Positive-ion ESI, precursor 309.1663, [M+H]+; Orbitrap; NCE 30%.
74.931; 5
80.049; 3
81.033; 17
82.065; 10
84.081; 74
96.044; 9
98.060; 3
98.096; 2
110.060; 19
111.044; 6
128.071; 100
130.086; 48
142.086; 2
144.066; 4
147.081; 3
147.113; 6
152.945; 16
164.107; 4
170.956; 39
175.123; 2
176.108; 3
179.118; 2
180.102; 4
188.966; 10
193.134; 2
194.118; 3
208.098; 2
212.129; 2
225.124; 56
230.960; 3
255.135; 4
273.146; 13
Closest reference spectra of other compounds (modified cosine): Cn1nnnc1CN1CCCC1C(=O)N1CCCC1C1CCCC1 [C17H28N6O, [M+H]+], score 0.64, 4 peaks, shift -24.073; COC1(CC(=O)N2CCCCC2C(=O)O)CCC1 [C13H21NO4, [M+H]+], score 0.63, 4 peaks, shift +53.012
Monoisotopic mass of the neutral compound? 308.1584
Which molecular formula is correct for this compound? C12H24N2O7
Peak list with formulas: 225.124 C11H17N2O3+; 130.086 C6H12NO2+; 128.071 C6H10NO2+; 110.060 C6H8NO+; 84.081 C5H10N+
To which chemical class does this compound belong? Organic acids and derivatives > Carboxylic acids and derivatives > Amino acids, peptides, and analogues
NP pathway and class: Carbohydrates / Aminosugars and aminoglycosides
Structure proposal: NC(CCCCNCC(=O)C(O)C(O)C(O)CO)C(=O)O
Library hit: fructosyl-lysine
Taxonomic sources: Escherichia coli
